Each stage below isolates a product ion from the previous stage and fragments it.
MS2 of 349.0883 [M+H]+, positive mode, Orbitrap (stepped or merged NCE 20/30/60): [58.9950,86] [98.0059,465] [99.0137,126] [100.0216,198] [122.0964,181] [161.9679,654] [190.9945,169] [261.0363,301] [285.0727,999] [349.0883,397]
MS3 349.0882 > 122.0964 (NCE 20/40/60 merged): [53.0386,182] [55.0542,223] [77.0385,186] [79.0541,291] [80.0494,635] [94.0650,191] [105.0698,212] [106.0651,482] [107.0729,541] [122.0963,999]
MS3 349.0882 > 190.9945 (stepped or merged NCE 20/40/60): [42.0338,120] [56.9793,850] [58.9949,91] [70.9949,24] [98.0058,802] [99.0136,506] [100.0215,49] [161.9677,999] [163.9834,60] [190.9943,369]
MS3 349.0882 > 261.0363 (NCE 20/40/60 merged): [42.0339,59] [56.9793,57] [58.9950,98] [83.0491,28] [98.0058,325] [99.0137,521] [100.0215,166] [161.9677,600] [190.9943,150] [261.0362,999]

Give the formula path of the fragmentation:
C13H21N2O5S2+ -(C5H9NO5S2)-> C8H12N+
C13H21N2O5S2+ -(C8H14O3)-> C5H7N2O2S2+
C13H21N2O5S2+ -(C4H8O2)-> C9H13N2O3S2+
- Identify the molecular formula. C13H20N2O5S2
- Inferred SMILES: Cc1ncc(S(=O)(=O)N2CCC(O)(C(C)(C)C(=O)O)CC2)s1
